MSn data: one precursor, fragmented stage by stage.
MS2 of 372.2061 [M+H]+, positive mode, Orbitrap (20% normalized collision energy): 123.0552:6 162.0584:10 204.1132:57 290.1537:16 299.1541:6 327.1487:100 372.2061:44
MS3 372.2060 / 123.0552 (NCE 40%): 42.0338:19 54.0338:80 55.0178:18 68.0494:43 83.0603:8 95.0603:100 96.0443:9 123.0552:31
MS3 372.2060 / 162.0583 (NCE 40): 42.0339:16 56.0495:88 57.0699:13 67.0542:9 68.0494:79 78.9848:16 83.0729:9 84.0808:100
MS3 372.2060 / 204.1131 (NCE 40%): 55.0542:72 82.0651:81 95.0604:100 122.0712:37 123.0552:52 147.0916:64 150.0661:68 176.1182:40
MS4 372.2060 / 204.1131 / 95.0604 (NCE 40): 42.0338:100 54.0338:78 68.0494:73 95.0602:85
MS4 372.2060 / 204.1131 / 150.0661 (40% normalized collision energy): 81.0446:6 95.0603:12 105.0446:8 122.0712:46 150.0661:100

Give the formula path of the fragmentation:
C16H30N5O3S+, minus C10H23N3O2S gives C6H7N2O+
C16H30N5O3S+, minus C10H18N4O gives C6H12NO2S+
C16H30N5O3S+, minus C5H16N2O2S gives C11H14N3O+, minus C6H7NO gives C5H7N2+
C16H30N5O3S+, minus C5H16N2O2S gives C11H14N3O+, minus C4H6 gives C7H8N3O+
- State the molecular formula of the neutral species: C16H29N5O3S
- Write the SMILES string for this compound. CCN(C1CCN(C(=O)C(c2cncn2C)N(C)C)CC1)S(C)(=O)=O
